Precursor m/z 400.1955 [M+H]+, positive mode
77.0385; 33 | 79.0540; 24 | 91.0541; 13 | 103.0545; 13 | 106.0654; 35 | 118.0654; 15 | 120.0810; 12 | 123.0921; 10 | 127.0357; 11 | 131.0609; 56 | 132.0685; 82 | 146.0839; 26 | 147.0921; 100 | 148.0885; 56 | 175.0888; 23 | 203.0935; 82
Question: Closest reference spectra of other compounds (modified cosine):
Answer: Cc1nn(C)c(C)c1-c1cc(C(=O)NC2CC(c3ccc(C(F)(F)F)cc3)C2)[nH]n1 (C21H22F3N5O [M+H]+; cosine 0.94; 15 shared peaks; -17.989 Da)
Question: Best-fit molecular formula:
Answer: C21H23F2N5O
Question: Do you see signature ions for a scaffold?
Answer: 91.0541 = benzyl/tropylium; 77.0385 = phenyl
Question: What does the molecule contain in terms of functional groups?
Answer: amide, benzene ring, pyrrolidine, pyrazole, aryl fluoride
Question: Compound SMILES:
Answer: Cc1nn(C)c(C)c1-c1cc(C(=O)N2CCCC2Cc2cc(F)ccc2F)[nH]n1
Question: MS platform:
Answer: Bruker timsTOF Pro 2
Question: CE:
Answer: 60 eV
Question: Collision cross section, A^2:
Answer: 200.2
